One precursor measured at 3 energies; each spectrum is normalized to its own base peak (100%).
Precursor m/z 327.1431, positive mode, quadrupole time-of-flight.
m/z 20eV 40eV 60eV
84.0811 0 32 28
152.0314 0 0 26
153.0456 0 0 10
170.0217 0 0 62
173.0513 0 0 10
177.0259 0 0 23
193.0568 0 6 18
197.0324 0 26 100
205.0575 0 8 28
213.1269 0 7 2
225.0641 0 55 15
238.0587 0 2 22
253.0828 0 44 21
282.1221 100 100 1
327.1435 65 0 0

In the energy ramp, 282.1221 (C14H15F3N3+) starts as the base peak and 197.0324 (C9H4F3N2+) ends as it.
ADDUCT	[M+H]+
FRAGMENTS	282.1221 C14H15F3N3+, 238.0587 C11H7F3N3+, 225.0641 C11H8F3N2+, 205.0575 C11H7F2N2+, 197.0324 C9H4F3N2+, 193.0568 C10H7F2N2+, 177.0259 C9H3F2N2+, 173.0513 C10H6FN2+
FORMULA	C15H17F3N4O
SMILES	CC(C(N)=O)N1CCN(c2ccc(C(F)(F)F)c(C#N)c2)CC1
